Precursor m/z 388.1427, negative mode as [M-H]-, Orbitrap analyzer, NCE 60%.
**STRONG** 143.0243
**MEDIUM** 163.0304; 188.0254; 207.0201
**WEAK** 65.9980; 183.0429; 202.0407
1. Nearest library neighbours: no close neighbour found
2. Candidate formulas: C18H20FN5O4 (+0.1 ppm), C12H24N9O2PS (-3.0 ppm), C17H24FNO8 (+3.6 ppm); 51 CHNOPSFCl formulas within 5 ppm
3. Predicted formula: C18H20FN5O4
4. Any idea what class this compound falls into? Organoheterocyclic compounds > Diazanaphthalenes > Naphthyridines
5. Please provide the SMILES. CON=C1CN(c2nc3c(cc2F)c(=O)c(C(=O)O)cn3C2CC2)CC1CN
6. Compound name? Gemifloxacin
